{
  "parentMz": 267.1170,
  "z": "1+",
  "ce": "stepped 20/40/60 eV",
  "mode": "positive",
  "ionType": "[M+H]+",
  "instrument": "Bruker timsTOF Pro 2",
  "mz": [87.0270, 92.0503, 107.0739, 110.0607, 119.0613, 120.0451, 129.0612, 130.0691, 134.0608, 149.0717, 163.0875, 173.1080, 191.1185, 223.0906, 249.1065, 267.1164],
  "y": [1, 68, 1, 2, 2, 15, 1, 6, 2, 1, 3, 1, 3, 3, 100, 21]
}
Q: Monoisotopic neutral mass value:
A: 266.1089
Q: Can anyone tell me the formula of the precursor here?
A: C13H19N2O2S+
Q: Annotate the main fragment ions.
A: 249.1065 C13H17N2OS+; 191.1185 C11H15N2O+; 163.0875 C9H11N2O+; 130.0691 C6H12NS+; 120.0451 C7H6NO+; 92.0503 C6H6N+
Q: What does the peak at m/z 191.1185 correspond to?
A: C11H15N2O+
Q: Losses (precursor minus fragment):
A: H2O (water) to 249.1065
Q: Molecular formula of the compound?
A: C13H18N2O2S
Q: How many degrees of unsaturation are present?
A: 6
Q: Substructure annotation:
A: amide; pyridine
Q: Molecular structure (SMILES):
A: Cc1cccc(C(=O)N2CCS(=O)CC(C)C2)n1
